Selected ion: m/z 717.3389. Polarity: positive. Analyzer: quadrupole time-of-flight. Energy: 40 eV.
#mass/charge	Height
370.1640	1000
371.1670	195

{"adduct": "[2M+Na]+", "formula": "C20H21N5O", "fragments": "370.1640 C20H21N5NaO+"}
